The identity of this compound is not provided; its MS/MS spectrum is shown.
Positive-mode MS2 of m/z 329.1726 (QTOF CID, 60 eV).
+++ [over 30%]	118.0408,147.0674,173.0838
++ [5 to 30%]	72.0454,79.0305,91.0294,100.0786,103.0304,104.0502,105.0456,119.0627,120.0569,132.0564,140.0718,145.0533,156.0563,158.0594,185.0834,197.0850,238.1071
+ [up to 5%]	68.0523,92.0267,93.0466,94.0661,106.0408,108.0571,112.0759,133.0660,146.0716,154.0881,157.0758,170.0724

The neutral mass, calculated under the [M+H]+ assumption, is 329.1726 - 1.0073 = 328.1653 Da.
Tolerance 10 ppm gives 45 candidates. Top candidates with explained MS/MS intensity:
C16H20N6O2 +1.7 ppm, 96%
C15H24N2O6 +5.8 ppm, 80%
C13H24N6O2S -8.6 ppm, 94%
Final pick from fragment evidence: C16H20N6O2, at +1.7 ppm, RDBE 10.
Can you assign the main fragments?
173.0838 C9H9N4+, loss of C7H12N2O2
156.0563 C9H6N3+, loss of C7H15N3O2
147.0674 C7H7N4+, loss of C9H14N2O2
140.0718 C7H10NO2+, loss of C9H11N5
118.0408 C6H4N3+, loss of C10H17N3O2
105.0456 C6H5N2+, loss of C10H16N4O2
91.0294 C5H3N2+, loss of C11H18N4O2
Identified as 1-[1-(4-cyano-6-methylpyrimidin-2-yl)azetidin-3-yl]-N,N-dimethyl-5-oxopyrrolidine-3-carboxamide (C16H20N6O2); SMILES: Cc1cc(C#N)nc(N2CC(N3CC(C(=O)N(C)C)CC3=O)C2)n1
